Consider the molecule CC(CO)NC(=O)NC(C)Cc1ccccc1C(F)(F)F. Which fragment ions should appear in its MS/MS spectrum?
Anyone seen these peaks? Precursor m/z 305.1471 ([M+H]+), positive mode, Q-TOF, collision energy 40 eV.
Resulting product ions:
76.0764	35	C3H10NO+
109.0456	3
116.0500	7
127.0547	5
144.0817	24
146.0531	3	C10H7F+
147.0614	39
159.0427	100	C8H6F3+
164.0879	27
167.0675	10
